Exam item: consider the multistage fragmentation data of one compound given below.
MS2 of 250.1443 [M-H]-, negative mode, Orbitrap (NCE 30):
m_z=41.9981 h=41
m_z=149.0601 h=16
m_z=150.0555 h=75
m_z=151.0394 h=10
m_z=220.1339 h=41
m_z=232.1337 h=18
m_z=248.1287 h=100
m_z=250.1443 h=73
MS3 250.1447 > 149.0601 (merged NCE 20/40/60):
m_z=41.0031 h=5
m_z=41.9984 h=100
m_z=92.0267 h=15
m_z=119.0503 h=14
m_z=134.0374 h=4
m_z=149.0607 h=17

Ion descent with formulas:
C14H20NO3- -(C5H11NO)-> C9H9O2-
1. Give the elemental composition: C14H21NO3
2. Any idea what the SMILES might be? c1cc(OC)cc(C(=O)NC(CO)CC(C)C)c1
3. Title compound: N-(1-hydroxy-4-methylpentan-2-yl)-3-methoxybenzamide
